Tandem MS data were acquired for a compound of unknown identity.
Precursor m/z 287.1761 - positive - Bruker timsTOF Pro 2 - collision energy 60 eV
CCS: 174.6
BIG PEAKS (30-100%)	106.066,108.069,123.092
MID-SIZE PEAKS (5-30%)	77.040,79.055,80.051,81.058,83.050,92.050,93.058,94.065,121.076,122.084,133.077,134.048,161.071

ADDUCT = [M+H]+
FORMULA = C17H22N2O2
GROUPS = amide; benzene ring
SMILES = CC1CC1C(=O)Nc1cccc(N(C)C(=O)C2CC2C)c1
NAME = 2-methyl-N-[3-(N-methyl-2-methylcyclopropaneamido)phenyl]cyclopropane-1-carboxamide
